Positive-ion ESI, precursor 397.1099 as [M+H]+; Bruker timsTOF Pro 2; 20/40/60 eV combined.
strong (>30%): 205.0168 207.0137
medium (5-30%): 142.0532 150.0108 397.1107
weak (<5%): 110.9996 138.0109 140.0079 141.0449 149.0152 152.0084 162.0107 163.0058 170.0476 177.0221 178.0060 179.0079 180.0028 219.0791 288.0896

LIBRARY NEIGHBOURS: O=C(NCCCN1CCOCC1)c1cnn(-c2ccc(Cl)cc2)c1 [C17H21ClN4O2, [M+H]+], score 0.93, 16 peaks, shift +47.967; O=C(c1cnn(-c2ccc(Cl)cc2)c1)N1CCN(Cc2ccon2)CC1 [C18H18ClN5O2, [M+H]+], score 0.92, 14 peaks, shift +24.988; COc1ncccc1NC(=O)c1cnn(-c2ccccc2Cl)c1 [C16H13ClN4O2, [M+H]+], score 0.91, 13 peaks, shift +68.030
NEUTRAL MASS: 396.1023
FORMULA: C17H21ClN4O3S
FRAGMENTS: 205.0168 C10H6ClN2O+; 177.0221 C9H6ClN2+
SMILES: CCS(=O)(=O)NC1CCN(C(=O)c2cnn(-c3ccc(Cl)cc3)c2)CC1
